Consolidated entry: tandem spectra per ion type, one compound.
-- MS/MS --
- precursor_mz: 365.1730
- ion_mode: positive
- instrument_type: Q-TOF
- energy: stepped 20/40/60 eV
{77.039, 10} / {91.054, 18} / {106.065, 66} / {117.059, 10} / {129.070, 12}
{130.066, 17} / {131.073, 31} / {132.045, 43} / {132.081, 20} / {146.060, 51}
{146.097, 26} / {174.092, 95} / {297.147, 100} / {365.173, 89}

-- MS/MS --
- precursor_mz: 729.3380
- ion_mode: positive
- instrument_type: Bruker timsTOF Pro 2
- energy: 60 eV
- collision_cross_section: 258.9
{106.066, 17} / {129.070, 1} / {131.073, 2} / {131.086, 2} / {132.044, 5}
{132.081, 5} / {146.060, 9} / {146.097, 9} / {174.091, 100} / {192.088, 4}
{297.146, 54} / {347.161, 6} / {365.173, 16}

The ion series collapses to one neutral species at 364.1657 from 365.1730 as [M+H]+, 364.1654 from 729.3380 as [2M+H]+.
What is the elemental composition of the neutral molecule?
C19H20N6O2
What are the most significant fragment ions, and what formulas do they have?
from the [M+H]+ precursor, 297.147 C15H17N6O+, 174.092 C11H12NO+, 146.060 C9H8NO+, 132.045 C8H6NO+, 106.065 C7H8N+
Chemical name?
N-[(3-cyclopropaneamidophenyl)methyl]-5,7-dimethyl-[1,2,4]triazolo[1,5-a]pyrimidine-2-carboxamide
Enter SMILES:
C1CC1C(=O)Nc1cccc(CNC(=O)c2nc3nc(C)cc(C)n3n2)c1
